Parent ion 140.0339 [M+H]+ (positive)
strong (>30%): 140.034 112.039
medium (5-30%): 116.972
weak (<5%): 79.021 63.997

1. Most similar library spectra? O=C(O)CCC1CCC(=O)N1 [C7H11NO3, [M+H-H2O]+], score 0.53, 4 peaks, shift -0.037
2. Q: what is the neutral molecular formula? C6H5NO3
3. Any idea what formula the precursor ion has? C6H6NO3+
4. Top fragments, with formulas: 112.039 C5H6NO2+
5. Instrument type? Orbitrap ID-X
6. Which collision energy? NCE 20%
